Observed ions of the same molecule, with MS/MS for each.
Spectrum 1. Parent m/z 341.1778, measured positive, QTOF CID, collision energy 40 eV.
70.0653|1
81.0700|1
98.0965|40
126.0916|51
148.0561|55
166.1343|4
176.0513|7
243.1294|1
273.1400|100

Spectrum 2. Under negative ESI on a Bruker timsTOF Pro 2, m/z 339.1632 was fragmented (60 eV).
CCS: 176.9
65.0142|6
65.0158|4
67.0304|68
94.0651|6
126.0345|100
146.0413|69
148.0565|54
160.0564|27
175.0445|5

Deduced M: 340.1705 from 341.1778 as [M+H]+, 340.1705 from 339.1632 as [M-H]-.
Suggest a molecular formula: C19H21FN4O. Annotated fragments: from the [M-H]- precursor, 160.0564 C10H7FN-; 148.0565 C9H7FN-; 146.0413 C9H5FN-; 126.0345 C9H4N-; 67.0304 C3H3N2-. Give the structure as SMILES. O=C(Cc1c[nH]c2cc(F)ccc12)N1CCCCC1Cn1cccn1.
